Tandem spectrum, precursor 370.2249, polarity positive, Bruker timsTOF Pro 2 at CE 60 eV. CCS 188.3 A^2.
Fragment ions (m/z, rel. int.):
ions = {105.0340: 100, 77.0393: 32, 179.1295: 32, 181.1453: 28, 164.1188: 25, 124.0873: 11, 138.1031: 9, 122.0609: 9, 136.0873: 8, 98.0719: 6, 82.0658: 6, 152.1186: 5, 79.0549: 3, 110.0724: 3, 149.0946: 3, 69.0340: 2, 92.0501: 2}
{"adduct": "[M+H]+", "neutral_mass": "369.2165", "fragments": "181.1453 C9H17N4+; 179.1295 C9H15N4+; 164.1188 C9H14N3+; 138.1031 C7H12N3+; 124.0873 C6H10N3+; 122.0609 C7H8NO+; 105.0340 C7H5O+; 77.0393 C6H5+", "formula": "C20H27N5O2", "name": "N-{4-[4-(5-ethyl-1H-1,2,4-triazol-3-yl)piperidin-1-yl]-4-oxobutan-2-yl}benzamide", "smiles": "c1ccccc1C(=O)NC(C)CC(=O)N1CCC(c2n[nH]c(CC)n2)CC1"}
